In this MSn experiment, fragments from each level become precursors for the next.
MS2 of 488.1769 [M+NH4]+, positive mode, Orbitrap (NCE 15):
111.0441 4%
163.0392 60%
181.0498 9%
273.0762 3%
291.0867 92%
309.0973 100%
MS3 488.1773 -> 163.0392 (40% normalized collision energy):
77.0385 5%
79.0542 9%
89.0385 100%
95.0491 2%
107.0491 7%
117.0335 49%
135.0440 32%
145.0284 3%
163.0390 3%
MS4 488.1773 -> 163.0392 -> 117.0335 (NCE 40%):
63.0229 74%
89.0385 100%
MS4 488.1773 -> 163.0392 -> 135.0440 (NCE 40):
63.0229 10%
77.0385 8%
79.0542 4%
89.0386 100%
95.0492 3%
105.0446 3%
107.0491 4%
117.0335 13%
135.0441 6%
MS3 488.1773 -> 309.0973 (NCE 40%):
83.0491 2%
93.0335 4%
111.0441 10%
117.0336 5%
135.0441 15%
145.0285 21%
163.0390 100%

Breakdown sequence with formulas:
C21H30NO12+ -(C12H23NO9)-> C9H7O3+ -(CH2O2)-> C8H5O+
C21H30NO12+ -(C12H23NO9)-> C9H7O3+ -(CO)-> C8H7O2+
C21H30NO12+ -(C6H13NO5)-> C15H17O7+
Formula: C21H26O12
Smiles: O=C(C=Cc1ccc(O)c(O)c1)OC1C(O)C=CC(OC2OC(CO)C(O)C(O)C2O)C1O
